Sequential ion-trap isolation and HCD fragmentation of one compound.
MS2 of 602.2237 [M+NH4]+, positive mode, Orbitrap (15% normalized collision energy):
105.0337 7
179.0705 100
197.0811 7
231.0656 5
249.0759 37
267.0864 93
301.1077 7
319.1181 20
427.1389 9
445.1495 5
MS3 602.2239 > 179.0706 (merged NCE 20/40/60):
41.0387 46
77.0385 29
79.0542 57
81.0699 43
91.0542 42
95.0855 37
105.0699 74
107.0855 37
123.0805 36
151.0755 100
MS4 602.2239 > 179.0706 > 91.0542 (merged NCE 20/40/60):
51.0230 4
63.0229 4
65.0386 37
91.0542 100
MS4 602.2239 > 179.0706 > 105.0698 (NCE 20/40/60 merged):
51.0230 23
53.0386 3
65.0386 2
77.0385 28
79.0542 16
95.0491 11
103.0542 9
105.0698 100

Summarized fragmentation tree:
C30H36NO12+ -(C20H25NO9)-> C10H11O3+ -(C3H4O3)-> C7H7+
C30H36NO12+ -(C20H25NO9)-> C10H11O3+ -(C2H2O3)-> C8H9+
FORMULA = C30H32O12
CLASS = Prenol lipids / Terpene glycosides
NAME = Benzoylpaeoniflorin
SMILES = CC12CC3(O)OC(O1)C1(COC(=O)c4ccccc4)C3CC21OC1OC(COC(=O)c2ccccc2)C(O)C(O)C1O
